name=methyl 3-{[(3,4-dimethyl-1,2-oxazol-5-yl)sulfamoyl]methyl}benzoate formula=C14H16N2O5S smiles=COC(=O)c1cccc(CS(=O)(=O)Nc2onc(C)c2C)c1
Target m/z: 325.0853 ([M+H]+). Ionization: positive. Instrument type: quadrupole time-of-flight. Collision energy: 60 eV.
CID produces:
major, > 30 %	90.0468 [C7H6+] 91.0544 [C7H7+] 119.0494 [C8H7O+]
moderate, 5–30 %	89.0389 [C7H5+] 105.0337 [C7H5O+] 106.0411 [C7H6O+] 118.0417 [C8H6O+] 149.0604 [C9H9O2+]
